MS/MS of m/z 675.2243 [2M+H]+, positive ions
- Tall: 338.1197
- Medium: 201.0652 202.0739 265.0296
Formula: C15H19N3O4S
Instrument: Bruker timsTOF Pro 2
Collision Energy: 60 eV
Ccs: 241.7
